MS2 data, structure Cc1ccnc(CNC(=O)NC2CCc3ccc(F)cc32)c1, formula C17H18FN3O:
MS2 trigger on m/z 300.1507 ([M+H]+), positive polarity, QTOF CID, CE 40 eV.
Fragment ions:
Dominant: [106.066 123.092 135.061]
Intermediate: [77.040 115.055 149.072]
Minor: [79.055 109.046 124.077 133.046]
CCS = 172.9
